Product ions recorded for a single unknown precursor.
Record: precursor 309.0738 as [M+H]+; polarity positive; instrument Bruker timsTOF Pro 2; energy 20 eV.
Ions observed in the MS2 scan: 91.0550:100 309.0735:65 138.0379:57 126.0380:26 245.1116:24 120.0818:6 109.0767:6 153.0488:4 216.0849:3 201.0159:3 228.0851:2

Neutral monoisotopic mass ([M+H]+): 309.0738 - 1.0073 = 308.0665 Da
10 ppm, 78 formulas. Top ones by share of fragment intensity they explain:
C7H13F4N4O3P +1.2 ppm, 51%
C12H13N4O4P -3.0 ppm, 48%
C14H16N2O2S2 +3.9 ppm, 54%
C10H12F3N4O2P +5.0 ppm, 50%
C14H16N2O2S2 is favoured by the fragmentation data (+3.9 ppm; RDBE 8).
Fragments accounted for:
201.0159 C7H9N2OS2+, loss of C7H8O
153.0488 C7H9N2S+, loss of C7H8O2S
138.0379 C7H8NS+, loss of C7H9NO2S
126.0380 C6H8NS+, loss of C8H9NO2S
91.0550 C7H7+, loss of C7H10N2O2S2; benzyl/tropylium
Fragment-to-structure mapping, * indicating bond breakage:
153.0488 *NCc1nc(C2CC2)cs1
138.0379 *Cc1nc(C2CC2)cs1
126.0380 *c1nc(C2CC2)cs1
91.0550 *Cc1ccccc1
Record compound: N-[(4-cyclopropyl-1,3-thiazol-2-yl)methyl]-1-phenylmethanesulfonamide [C14H16N2O2S2] O=S(=O)(Cc1ccccc1)NCc1nc(C2CC2)cs1
